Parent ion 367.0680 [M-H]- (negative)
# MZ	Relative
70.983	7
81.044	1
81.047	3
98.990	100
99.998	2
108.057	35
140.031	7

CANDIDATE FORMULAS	C17H20O5S2 (+0.2 ppm), C15H14F2N4O3S (-0.5 ppm), C10H17F5N4OS2 (-3.0 ppm), C12H18ClFN4O4S (+8.5 ppm), C20H16O5S (+9.3 ppm); 162 CHNOPSFCl formulas within 10 ppm
FORMULA	C15H14F2N4O3S
PRECURSOR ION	C15H13F2N4O3S-
GROUPS	amide; imide; thioether; benzene ring
SMILES	O=C(CSc1nncn1C1CC1)NC(=O)c1ccc(OC(F)F)cc1
NAME	N-{2-[(4-cyclopropyl-4H-1,2,4-triazol-3-yl)sulfanyl]acetyl}-4-(difluoromethoxy)benzamide
INSTRUMENT	Bruker timsTOF Pro 2
COLLISION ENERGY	60 eV
CCS	183.8
